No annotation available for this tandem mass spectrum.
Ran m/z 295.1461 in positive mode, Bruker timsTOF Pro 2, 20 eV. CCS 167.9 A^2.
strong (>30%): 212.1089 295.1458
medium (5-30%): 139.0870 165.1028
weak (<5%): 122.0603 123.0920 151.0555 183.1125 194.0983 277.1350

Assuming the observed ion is [M+H]+, M is 295.1461 - 1.0073 = 294.1388 Da.
Taking C15H19FN2O3 from the 26 candidates at 10 ppm (+2.9 ppm error, RDBE 7).
Annotated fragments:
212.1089 C11H15FNO2+, loss of C4H5NO
183.1125 C9H15N2O2+, loss of C6H5FO
165.1028 C9H13N2O+, loss of C6H7FO2
139.0870 C7H11N2O+, loss of C8H9FO2
Portions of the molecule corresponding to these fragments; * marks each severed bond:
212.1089 *CN(C)CC(O)COc1ccc(F)cc1
183.1125 *CC(O)CN(C)Cc1cc(C)on1
165.1028 *CC(*)CN(C)Cc1cc(C)on1
139.0870 *CN(C)Cc1cc(C)on1
Correct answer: Cc1cc(CN(C)CC(O)COc2ccc(F)cc2)no1 with formula C15H19FN2O3
